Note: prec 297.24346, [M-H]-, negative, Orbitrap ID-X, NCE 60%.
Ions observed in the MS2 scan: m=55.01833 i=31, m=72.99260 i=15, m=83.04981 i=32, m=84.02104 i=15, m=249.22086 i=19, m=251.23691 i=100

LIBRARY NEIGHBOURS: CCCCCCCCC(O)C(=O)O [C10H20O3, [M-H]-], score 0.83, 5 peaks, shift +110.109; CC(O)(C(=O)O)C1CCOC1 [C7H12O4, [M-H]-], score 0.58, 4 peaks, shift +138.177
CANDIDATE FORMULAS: C18H34O3 (-0.2 ppm)
FORMULA: C18H34O3
NEUTRAL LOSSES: CH2O2 (formic acid (or H2O + CO)) to 251.23691
RDBE: 2
GROUPS: carboxylic acid; alcohol; long alkyl chain
SMILES: CCCCCCCCC=CCCCCCCC(O)C(=O)O
NAME: 2-hydroxyoleic acid
